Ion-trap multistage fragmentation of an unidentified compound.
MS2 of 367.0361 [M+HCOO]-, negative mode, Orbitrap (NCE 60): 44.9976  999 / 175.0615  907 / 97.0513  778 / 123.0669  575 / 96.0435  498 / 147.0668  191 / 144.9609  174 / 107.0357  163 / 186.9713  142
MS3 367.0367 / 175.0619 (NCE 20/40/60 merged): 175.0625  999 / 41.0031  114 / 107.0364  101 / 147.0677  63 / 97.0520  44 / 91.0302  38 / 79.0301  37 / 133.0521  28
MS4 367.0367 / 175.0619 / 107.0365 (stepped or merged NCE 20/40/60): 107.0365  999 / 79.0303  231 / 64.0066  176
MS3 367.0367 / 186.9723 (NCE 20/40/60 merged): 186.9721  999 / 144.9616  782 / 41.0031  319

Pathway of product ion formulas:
C15H13Cl2N4O3-, minus C7H6Cl2O2 gives C8H7N4O-
FORMULA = C14H12Cl2N4O
SMILES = Cc1nc(NCc2ccc(-c3cc(Cl)cc(Cl)c3)o2)n[nH]1
